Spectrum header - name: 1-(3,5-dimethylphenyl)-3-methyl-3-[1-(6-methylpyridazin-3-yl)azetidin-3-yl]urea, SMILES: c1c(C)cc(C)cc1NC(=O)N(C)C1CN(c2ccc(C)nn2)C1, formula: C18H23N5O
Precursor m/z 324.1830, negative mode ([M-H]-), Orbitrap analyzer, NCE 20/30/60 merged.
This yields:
324.182 (62, C18H22N5O-), 177.102 (22, C10H13N2O-), 134.035 (4), 120.081 (100, C8H10N-), 108.056 (11, C5H6N3-)
